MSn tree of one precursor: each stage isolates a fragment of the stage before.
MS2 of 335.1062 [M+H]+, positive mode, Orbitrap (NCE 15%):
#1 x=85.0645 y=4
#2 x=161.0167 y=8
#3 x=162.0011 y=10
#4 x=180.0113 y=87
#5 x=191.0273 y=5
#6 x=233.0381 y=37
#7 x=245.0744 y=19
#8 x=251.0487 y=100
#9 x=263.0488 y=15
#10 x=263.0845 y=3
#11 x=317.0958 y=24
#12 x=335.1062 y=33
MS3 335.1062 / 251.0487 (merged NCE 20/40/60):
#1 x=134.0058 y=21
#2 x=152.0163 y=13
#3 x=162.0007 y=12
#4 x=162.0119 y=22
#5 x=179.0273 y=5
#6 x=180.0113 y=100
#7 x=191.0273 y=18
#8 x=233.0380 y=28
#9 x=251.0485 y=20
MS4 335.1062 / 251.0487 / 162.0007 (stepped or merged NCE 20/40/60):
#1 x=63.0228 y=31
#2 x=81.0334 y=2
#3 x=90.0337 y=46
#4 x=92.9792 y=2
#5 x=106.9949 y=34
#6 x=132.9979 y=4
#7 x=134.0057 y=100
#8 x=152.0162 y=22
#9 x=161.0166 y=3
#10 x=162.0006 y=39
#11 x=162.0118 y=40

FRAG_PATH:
C16H19N2O4S+, minus C5H8O gives C11H11N2O3S+, minus C3H7NO2 gives C8H4NOS+
Which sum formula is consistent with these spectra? C16H18N2O4S. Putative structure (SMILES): O=C(O)CCN(C(=O)c1cccc2scnc12)C1CCOCC1. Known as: 3-[1-(1,3-benzothiazol-4-yl)-N-(oxan-4-yl)formamido]propanoic acid.
